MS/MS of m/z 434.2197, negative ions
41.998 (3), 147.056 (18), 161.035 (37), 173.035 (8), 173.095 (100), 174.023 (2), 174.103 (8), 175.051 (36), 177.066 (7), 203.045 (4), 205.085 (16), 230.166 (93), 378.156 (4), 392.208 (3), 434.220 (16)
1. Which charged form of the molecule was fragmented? [M-H]-
2. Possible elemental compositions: C24H29N5O3 (-0.1 ppm), C24H32ClF2N3 (+3.9 ppm), C20H37NO7S (-4.8 ppm); 46 CHNOPSFCl formulas within 5 ppm
3. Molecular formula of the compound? C24H29N5O3
4. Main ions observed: 230.166 C14H20N3-, 177.066 C9H9N2O2-, 175.051 C9H7N2O2-, 174.103 C10H12N3-, 173.095 C10H11N3-, 173.035 C9H5N2O2-, 161.035 C8H5N2O2-, 147.056 C8H7N2O-
5. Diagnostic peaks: 41.998 = cyanate
6. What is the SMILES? Cc1nn(C(C)(C)C)c2nc(C(C)C)cc(C(=O)Nc3ccc4c(c3)OCC(=O)N4C)c12
7. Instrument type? Orbitrap ID-X
8. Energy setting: NCE 45%
